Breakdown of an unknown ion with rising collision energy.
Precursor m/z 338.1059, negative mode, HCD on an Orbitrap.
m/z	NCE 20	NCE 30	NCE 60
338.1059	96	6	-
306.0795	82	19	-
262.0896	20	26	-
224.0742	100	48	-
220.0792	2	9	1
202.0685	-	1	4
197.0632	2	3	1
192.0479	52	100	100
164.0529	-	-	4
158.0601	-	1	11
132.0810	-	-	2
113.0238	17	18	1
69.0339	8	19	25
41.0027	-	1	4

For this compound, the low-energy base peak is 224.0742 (C11H14NO2S-) and the high-energy base peak is 192.0479 (C10H10NOS-).
1. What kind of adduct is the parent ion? [M-H]-
2. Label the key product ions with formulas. 306.0795 C15H16NO4S-; 262.0896 C14H16NO2S-; 224.0742 C11H14NO2S-; 192.0479 C10H10NOS-; 113.0238 C5H5O3-; 69.0339 C4H5O-
3. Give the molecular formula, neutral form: C16H21NO5S
4. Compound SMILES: COC(=O)c1c(NC(=O)CCCC(=O)O)sc2c1CCCCC2
